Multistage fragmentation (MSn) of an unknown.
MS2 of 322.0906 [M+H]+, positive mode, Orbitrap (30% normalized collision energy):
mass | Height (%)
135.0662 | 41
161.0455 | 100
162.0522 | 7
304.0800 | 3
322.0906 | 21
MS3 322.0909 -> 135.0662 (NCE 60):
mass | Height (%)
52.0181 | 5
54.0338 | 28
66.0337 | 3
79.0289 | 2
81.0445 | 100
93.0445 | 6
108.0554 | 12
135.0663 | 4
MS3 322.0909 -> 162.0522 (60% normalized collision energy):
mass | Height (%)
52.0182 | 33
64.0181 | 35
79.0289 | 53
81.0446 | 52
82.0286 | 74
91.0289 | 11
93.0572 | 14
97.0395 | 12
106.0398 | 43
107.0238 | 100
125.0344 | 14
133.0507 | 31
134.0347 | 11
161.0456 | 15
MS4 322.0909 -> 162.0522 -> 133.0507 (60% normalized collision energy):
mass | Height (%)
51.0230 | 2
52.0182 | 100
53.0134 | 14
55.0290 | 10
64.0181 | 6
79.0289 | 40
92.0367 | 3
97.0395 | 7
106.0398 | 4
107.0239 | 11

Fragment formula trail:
C14H11F3N5O+ -(C8H4F3NO)-> C6H7N4+
C14H11F3N5O+ -(C7H4N4O)-> C7H7F3N+
- State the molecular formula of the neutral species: C14H10F3N5O
- Compound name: 3-{[1,2,4]TRIAZOLO[1,5-A]PYRIDIN-8-YL}-1-[3-(TRIFLUOROMETHYL)PHENYL]UREA
- Proposed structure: O=C(Nc1cccc(C(F)(F)F)c1)Nc1cccn2ncnc12
